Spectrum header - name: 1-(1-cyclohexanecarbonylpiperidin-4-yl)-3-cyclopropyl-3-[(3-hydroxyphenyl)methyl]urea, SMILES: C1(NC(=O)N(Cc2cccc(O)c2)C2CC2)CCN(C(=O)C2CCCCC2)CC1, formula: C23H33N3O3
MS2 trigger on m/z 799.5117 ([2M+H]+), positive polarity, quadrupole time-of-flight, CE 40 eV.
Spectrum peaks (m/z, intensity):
mz,intensity,formula
127.0895,49,
164.1074,276,C10H14NO+
211.1764,33,
237.1627,88,
400.2583,999,C23H34N3O3+
